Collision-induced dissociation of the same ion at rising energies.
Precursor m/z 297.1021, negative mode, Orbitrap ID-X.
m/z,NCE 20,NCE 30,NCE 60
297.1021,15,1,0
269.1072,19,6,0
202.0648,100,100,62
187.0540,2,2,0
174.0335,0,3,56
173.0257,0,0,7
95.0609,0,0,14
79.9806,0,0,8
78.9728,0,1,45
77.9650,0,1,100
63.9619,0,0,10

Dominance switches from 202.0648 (C7H12N3O2S-) to 77.9650 (NO2S-) across the collision energy range.
Which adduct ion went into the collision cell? [M-H]-. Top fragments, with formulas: 269.1072 C11H17N4O2S-; 202.0648 C7H12N3O2S-; 174.0335 C5H8N3O2S-; 95.0609 C5H7N2-; 78.9728 HNO2S-; 77.9650 NO2S-; 63.9619 O2S-. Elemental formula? C12H18N4O3S. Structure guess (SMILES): CCn1nc(C)c(S(=O)(=O)NCCc2cnoc2)c1C.
